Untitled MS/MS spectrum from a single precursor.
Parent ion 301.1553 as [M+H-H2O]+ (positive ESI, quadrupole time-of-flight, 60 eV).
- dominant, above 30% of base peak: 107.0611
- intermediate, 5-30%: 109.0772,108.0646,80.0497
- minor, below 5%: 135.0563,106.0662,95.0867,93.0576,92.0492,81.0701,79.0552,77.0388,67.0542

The [M+H-H2O]+ assignment implies a neutral mass of 301.1553 + 17.0033 = 318.1586 Da.
10 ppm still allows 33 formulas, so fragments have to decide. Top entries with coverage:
C14H23FN2O5 -1.6 ppm, 100%
C17H22N2O4 +2.0 ppm, 100%
C11H23N6O3P +5.2 ppm, 100%
Result: C17H22N2O4 (+2.0 ppm, RDBE 8). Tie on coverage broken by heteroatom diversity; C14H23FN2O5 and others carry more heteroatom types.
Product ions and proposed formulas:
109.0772 C6H9N2+, loss of C11H12O3
107.0611 C6H7N2+, loss of C11H14O3
92.0492 C6H6N+, loss of C11H15NO3
81.0701 C6H9+, loss of C11H12N2O3
Cleavage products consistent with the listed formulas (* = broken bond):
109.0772 *Nc1ccc(N*)cc1
107.0611 *Nc1ccc(N*)cc1
81.0701 *C1(*)CCCCC1
Verdict: CC(=O)Nc1ccc(NC(=O)CC2(C(=O)O)CCCCC2)cc1 (formula C17H22N2O4).
